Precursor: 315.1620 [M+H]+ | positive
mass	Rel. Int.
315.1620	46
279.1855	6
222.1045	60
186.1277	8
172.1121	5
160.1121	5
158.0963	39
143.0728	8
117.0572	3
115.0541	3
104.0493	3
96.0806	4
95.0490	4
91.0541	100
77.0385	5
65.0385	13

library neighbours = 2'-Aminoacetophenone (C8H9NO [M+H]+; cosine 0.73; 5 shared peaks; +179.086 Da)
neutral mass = 314.1550
formula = C19H23ClN2
diagnostic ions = 91.0541 = benzyl/tropylium; 77.0385 = phenyl
groups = tertiary amine, aniline nitrogen, benzene ring, piperidine
smiles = ClC1(CNc2ccccc2)CCN(Cc2ccccc2)CC1
instrument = Orbitrap ID-X, MSn scans merged into one pseudo-MS2
collision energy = NCE 20/30/40/60 merged
